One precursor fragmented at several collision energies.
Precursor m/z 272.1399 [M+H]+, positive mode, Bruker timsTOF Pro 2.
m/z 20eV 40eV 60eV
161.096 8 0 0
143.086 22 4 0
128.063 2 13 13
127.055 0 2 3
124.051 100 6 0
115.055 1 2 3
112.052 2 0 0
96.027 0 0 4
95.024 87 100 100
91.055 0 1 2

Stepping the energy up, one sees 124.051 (C5H6N3O+) lose its lead to 95.024 (C4H3N2O+).
{"fragments": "143.086 C11H11+; 128.063 C10H8+; 124.051 C5H6N3O+; 95.024 C4H3N2O+", "formula": "C15H17N3O2", "smiles": "c1ccccc1C1OCCC1CNC(=O)c1cc[nH]n1"}
